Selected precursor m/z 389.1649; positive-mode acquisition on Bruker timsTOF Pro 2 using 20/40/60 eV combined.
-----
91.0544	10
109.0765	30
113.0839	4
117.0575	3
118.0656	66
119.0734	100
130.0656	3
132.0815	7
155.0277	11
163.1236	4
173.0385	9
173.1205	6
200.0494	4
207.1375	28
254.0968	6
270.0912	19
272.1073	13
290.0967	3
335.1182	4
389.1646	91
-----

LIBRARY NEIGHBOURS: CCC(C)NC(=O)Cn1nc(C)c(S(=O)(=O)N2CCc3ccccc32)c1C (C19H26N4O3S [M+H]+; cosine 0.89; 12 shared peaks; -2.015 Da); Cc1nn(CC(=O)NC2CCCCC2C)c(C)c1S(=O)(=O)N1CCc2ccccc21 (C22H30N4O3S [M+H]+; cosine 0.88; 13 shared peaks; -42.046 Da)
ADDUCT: [M+H]+
FORMULA: C19H24N4O3S
RDBE: 10
SMILES: N(CC1CC1)C(=O)Cn1nc(C)c(S(=O)(=O)N2CCc3ccccc32)c1C
